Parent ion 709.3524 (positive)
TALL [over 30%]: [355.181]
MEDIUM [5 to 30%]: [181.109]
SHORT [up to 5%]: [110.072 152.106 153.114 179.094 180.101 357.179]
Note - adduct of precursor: [2M+H]+
MONOISOTOPIC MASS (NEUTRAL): 354.1726
Based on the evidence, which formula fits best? C16H26N4O3S
Write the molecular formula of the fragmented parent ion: C32H53N8O6S2+
Structure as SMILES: Cn1cc(N2CCN(S(=O)(=O)CC3(C)CCCCC3)CC2=O)cn1
Instrument: Bruker timsTOF Pro 2
Collision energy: 60 eV
Collision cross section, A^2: 266.4
